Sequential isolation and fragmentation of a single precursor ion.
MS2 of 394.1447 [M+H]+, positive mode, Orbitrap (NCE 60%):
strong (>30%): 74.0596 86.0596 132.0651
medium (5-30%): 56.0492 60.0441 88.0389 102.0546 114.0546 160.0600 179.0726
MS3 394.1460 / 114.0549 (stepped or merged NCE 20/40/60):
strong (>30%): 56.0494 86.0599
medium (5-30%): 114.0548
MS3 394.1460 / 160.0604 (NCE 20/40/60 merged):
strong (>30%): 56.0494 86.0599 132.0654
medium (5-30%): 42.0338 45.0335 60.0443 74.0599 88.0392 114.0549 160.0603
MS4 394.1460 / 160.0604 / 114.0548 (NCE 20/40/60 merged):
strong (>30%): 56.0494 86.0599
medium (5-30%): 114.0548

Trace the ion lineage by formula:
C14H24N3O10+, minus C9H16N2O8 gives C5H8NO2+
C14H24N3O10+, minus C8H14N2O6 gives C6H10NO4+, minus CH2O2 gives C5H8NO2+
1. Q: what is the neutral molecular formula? C14H23N3O10
2. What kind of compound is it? Organic acids and derivatives > Carboxylic acids and derivatives > Pentacarboxylic acids and derivatives
3. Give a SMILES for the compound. O=C(O)CN(CCN(CC(=O)O)CC(=O)O)CCN(CC(=O)O)CC(=O)O
4. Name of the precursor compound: Pentetic acid
